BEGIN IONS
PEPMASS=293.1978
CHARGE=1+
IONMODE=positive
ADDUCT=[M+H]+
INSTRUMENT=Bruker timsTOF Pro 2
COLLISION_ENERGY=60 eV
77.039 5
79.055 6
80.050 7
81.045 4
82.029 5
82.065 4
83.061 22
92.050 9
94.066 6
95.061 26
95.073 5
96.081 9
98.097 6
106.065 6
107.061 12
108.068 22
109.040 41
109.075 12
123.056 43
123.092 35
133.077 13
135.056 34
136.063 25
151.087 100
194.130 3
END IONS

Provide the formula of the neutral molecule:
C15H24N4O2
What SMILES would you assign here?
C(C)(C)c1[nH]nc(C)c1C(=O)NC(C)C(=O)N1CCCC1
